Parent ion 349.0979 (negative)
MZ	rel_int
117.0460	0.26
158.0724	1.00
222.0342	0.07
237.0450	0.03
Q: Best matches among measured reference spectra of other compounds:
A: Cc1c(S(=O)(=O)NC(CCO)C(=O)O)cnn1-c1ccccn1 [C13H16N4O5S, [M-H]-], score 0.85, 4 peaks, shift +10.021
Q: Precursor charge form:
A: [M-H]-
Q: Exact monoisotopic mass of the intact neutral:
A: 350.1049
Q: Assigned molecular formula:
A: C15H18N4O4S
Q: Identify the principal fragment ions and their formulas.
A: 222.0342 C9H8N3O2S-; 158.0724 C9H8N3-
Q: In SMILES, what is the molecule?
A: Cc1c(S(=O)(=O)N2CCCC2(C)C(=O)O)cnn1-c1ccccn1
Q: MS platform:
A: Bruker timsTOF Pro 2
Q: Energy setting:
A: 40 eV
Q: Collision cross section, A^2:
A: 178.3
